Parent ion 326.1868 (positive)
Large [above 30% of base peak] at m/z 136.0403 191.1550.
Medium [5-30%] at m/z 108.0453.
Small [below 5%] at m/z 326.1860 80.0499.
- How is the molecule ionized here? [M+H]+
- Give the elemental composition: C19H23N3O2
- Fragmentation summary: 191.1550 C12H19N2+; 136.0403 C7H6NO2+; 108.0453 C6H6NO+
- Anyone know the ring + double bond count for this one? 10
- Top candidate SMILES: Cc1cccc(N2CCN(C(=O)Cn3ccccc3=O)CC2)c1C
- What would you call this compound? 1-{2-[4-(2,3-dimethylphenyl)piperazin-1-yl]-2-oxoethyl}-1,2-dihydropyridin-2-one
- Which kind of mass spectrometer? Bruker timsTOF Pro 2
- CE: 20 eV
- Collision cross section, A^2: 172.2
